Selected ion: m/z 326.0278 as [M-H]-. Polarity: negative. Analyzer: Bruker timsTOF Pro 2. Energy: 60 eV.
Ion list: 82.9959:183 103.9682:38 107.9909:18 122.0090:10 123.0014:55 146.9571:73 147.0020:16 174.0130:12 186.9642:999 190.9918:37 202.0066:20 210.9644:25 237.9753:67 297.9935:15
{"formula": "C12H13N3O4S2", "smiles": "c1ccsc1S(=O)(=O)Nc1nc2n(c1C(=O)OC)CCC2"}
